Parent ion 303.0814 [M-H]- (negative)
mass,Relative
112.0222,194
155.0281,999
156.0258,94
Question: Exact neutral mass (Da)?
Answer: 304.0882
Question: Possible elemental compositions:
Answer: C15H16N2O3S (+1.7 ppm), C11H15F2N4O2P (-4.6 ppm), C11H22ClFO4S (-8.1 ppm), C9H21ClN2O5S (+8.9 ppm), C12H20N2O3S2 (-9.4 ppm); 59 CHNOPSFCl formulas within 10 ppm
Question: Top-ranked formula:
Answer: C15H16N2O3S
Question: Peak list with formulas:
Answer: 155.0281 C6H7N2OS-; 112.0222 C5H6NS-
Question: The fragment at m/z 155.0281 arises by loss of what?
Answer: C9H8O2
Question: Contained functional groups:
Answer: carboxylic acid; amide; benzene ring; thiazole
Question: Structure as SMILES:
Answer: C(=O)(O)C(CNC(=O)c1nc(C)sc1C)c1ccccc1
Question: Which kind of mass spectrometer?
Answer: Bruker timsTOF Pro 2
Question: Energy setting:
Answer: stepped 20/40/60 eV
Question: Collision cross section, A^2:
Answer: 255.3
